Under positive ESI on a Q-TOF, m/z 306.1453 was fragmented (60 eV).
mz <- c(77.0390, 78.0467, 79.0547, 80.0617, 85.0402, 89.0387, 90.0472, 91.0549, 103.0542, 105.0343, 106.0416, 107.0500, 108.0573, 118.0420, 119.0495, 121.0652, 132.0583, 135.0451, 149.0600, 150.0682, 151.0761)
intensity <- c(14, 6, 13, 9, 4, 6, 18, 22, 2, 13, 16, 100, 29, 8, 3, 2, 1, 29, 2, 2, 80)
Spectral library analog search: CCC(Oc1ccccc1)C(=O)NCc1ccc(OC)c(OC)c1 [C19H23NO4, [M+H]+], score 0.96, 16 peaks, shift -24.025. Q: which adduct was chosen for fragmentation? [M+H]+. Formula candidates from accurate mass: C15H19N3O4 (+1.5 ppm), C13H21F2N3OS (+2.2 ppm), C14H22F2NO2P (+7.9 ppm); 26 CHNOPSFCl formulas within 10 ppm. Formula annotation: C15H19N3O4. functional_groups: amide, methoxy, benzene ring. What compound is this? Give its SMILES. COc1ccc(CCC(=O)NCc2nc(C)no2)cc1OC.
